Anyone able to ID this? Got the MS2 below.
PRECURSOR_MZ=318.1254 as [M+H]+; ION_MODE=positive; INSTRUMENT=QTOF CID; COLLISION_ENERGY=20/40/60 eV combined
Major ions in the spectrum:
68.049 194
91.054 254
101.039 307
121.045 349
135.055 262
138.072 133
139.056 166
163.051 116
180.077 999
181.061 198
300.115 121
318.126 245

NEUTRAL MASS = 317.1176
PRECURSOR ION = C16H17FN3O3+
FRAGMENTS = 300.115 C16H15FN3O2+; 139.056 C8H8FO+; 138.072 C8H9FN+; 135.055 C7H7N2O+; 121.045 C8H6F+; 101.039 C8H5+; 91.054 C7H7+
NEUTRAL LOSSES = H2O (water) to 300.115
DIAGNOSTIC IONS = 91.054 = benzyl/tropylium
FORMULA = C16H16FN3O3
RDBE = 10
GROUPS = amide, alcohol, benzene ring, pyrimidine, aryl fluoride
SMILES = c1ccc(C(CO)NC(=O)c2cc(=O)[nH]c(C3CC3)n2)cc1F
